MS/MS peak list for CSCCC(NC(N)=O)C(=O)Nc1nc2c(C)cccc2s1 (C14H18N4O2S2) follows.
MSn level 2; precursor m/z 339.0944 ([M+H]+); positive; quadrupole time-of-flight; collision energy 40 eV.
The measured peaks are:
104.053[76]
165.048[999]
167.044[59]
191.028[150]
